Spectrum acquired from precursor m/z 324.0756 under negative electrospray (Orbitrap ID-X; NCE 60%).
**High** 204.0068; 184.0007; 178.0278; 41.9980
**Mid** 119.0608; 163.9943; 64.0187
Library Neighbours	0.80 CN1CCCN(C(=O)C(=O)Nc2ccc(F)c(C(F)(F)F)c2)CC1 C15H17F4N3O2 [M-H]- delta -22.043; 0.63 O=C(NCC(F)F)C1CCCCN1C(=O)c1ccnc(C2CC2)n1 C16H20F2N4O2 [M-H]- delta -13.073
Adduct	[M-H]-
Neutral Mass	325.0838
Candidate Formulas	C12H12FN5O5 (+1.9 ppm), C10H20ClF3NO3P (+2.3 ppm), C15H11F4N3O (-2.9 ppm); 32 CHNOPSFCl formulas within 5 ppm
Formula	C15H11F4N3O
Precursor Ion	C15H10F4N3O-
Fragments	204.0068 C8H2F4NO-; 184.0007 C8HF3NO-; 178.0278 C7H4F4N-; 119.0608 C7H7N2-; 64.0187 C4H2N-; 41.9980 CNO-
Name	6-Cyclopropyl-N-[4-fluoro-3-(trifluoromethyl)phenyl]pyrimidine-4-carboxamide
Smiles	FC(F)(F)c1cc(NC(=O)c2cc(C3CC3)ncn2)ccc1F
